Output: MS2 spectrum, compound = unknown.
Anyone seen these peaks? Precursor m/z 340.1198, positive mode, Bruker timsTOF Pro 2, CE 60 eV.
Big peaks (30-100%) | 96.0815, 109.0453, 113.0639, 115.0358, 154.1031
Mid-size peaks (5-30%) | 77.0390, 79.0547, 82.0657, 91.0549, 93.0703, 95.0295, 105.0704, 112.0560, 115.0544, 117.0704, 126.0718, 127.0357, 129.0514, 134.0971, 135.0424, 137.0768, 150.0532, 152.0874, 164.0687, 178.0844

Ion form [M+H]+; neutral M computed as 340.1198 - 1.0073 = 339.1125.
10 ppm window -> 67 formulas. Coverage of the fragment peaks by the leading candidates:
C12H14F5N5O +2.0 ppm, 100%
C14H20F3NO3S +2.7 ppm, 98%
C12H17F4N5S -4.6 ppm, 100%
C15H13F4N5 +5.4 ppm, 100%
Candidates C14H20F3NO3S and C15H13F4N5 share identical fragment coverage; final call C14H20F3NO3S (+2.7 ppm, RDBE 4).
Can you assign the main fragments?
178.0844 C8H11F3N+, loss of C6H10O3S
164.0687 C7H9F3N+, loss of C7H12O3S
154.1031 C9H13FN+, loss of C5H8F2O3S
150.0532 C6H7F3N+, loss of C8H14O3S
135.0424 C6H6F3+, loss of C8H15NO3S
115.0358 C6H5F2+, loss of C8H16FNO3S
109.0453 C7H6F+, loss of C7H15F2NO3S
96.0815 C6H10N+, loss of C8H11F3O3S
79.0547 C6H7+, loss of C8H14F3NO3S
These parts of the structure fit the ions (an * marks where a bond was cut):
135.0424 *C(C(F)(F)F)C1(*)CCC1
Output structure O=C(CS(=O)(=O)C1CC1)N1CCC(C(F)(F)F)C2(CCC2)C1, formula C14H20F3NO3S.
